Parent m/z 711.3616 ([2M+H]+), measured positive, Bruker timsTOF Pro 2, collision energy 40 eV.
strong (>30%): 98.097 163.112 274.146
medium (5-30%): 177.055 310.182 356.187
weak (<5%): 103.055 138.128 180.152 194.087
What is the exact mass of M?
355.1784
Candidate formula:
C21H25NO4
Q: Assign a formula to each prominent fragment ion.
356.187 C21H26NO4+, 310.182 C20H24NO2+, 274.146 C16H20NO3+, 177.055 C10H9O3+, 163.112 C11H15O+, 138.128 C9H16N+, 103.055 C8H7+, 98.097 C6H12N+
What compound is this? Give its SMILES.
Cc1ccc(C2CCCCCN2C(=O)CCc2ccc(C(=O)O)cc2)o1
Name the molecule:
4-{3-[2-(5-methylfuran-2-yl)azepan-1-yl]-3-oxopropyl}benzoic acid
